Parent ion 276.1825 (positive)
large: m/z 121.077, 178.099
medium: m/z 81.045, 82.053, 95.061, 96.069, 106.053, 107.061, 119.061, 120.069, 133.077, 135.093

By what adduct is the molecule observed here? [M+H]+. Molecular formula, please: C14H21N5O. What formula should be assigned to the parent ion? C14H22N5O+. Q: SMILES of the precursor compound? CC(C)(C#N)CNC(=O)NCC1CCc2nccn2C1. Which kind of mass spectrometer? Bruker timsTOF Pro 2. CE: 60 eV. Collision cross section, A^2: 160.4.
